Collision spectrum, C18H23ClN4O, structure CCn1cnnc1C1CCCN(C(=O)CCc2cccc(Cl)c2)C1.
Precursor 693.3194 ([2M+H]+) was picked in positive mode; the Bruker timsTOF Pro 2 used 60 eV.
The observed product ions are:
strong (>30%): 181.145 [C9H17N4+]
medium (5-30%): 152.120 164.120
Collision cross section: 251.0
